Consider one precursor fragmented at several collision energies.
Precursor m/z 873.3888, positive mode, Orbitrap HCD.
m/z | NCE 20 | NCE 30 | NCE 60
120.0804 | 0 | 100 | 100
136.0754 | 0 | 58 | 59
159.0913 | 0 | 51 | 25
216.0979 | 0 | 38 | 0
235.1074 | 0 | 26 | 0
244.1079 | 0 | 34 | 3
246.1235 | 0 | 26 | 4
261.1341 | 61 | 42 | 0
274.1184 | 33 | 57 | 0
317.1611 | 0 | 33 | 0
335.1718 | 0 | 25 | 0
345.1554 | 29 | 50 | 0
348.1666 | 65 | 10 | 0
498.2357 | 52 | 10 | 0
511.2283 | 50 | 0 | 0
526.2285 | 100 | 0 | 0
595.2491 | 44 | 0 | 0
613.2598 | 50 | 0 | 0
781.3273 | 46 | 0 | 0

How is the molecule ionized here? [M+H]+. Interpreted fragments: 781.3273 C35H45N10O11+; 348.1666 C16H22N5O4+; 345.1554 C17H21N4O4+; 335.1718 C16H23N4O4+; 317.1611 C16H21N4O3+; 261.1341 C13H17N4O2+; 246.1235 C13H16N3O2+; 244.1079 C13H14N3O2+. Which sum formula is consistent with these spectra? C42H52N10O11. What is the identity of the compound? Leucokinin VIII. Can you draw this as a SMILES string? CC(NC(=O)CN)C(=O)NC(CO)C(=O)NC(Cc1ccccc1)C(=O)NC(Cc1ccc(O)cc1)C(=O)NC(CO)C(=O)NC(Cc1c[nH]c2ccccc12)C(=O)NCC(N)=O.
